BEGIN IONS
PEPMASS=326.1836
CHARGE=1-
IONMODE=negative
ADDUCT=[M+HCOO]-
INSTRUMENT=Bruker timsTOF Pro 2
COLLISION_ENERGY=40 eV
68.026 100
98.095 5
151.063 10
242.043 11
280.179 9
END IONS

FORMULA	C13H23N5O2
NEUTRAL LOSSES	CH2O2 (formic acid from the adduct) to 280.179
GROUPS	urea; morpholine
NAME	2-ethyl-2-methyl-N-[1-(1H-1,2,4-triazol-1-yl)propan-2-yl]morpholine-4-carboxamide
SMILES	CCC1(C)CN(C(=O)NC(C)Cn2cncn2)CCO1
